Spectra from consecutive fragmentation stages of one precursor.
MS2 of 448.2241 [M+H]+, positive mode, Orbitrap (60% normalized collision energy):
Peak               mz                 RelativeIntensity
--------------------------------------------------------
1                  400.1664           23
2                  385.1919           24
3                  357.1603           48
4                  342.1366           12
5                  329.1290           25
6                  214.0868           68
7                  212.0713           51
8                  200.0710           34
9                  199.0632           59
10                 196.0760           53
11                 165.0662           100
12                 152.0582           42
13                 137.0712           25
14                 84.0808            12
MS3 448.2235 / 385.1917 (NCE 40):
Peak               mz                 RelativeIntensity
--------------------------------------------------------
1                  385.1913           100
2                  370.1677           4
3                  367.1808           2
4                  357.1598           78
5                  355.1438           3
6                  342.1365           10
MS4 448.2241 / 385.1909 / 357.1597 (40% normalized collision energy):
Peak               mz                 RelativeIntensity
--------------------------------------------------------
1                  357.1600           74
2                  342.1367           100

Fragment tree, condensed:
C26H30N3O4+, minus CH5NO2 gives C25H25N2O2+, minus C2H4 gives C23H21N2O2+
Q: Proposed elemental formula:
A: C26H29N3O4
Q: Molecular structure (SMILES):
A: CC1(C)C=Cc2c(ccc3c2N=C2C3(O)CC34NC(=O)C5(CCCN5C3=O)CC4C2(C)C)O1
Q: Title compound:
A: Taichunamide H
